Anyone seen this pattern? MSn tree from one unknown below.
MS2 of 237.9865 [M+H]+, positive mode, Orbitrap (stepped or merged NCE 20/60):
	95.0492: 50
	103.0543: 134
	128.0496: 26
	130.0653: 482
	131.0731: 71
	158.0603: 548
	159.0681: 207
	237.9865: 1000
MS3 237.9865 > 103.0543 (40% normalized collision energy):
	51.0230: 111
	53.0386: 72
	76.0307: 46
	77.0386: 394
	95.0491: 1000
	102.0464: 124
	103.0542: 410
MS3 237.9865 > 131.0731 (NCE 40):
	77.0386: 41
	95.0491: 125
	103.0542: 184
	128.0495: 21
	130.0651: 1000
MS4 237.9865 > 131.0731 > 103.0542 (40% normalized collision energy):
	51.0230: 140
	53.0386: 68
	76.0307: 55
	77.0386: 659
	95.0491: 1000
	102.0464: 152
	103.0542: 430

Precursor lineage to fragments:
C10H9BrNO+ -(CBrO)-> C9H9N+ -(CH2N)-> C8H7+
Predicted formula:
C10H8BrNO
Putative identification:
Tilbroquinol
Identify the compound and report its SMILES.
Cc1cc(Br)c(O)c2ncccc12
